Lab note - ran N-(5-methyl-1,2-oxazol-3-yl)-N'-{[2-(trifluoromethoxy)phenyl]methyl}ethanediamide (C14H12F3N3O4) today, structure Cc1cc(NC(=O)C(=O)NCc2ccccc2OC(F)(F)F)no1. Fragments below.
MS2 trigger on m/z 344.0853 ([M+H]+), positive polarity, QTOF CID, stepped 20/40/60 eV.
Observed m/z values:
109.0451 100
175.0374 94 C8H6F3O+
125.0350 24 C5H5N2O2+
344.0861 18 C14H13F3N3O4+
99.0555 16 C4H7N2O+
83.0291 16
299.0644 6
69.9924 4 C2NO2+
192.0637 3 C8H9F3NO+
Ion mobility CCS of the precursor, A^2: 175.8
